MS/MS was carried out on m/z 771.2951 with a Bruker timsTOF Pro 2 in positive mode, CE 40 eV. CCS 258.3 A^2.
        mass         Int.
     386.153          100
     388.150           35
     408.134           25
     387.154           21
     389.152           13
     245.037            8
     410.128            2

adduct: [2M+H]+
formula: C22H24ClNO3
fragments: 245.037 C14H10ClO2+
groups: amide; benzene ring; piperidine; aryl chloride
smiles: C12CCCN(C(=O)c3cccc(OCc4ccc(Cl)cc4)c3)C1CCOC2
name: 1-{3-[(4-chlorophenyl)methoxy]benzoyl}-octahydro-1H-pyrano[4,3-b]pyridine
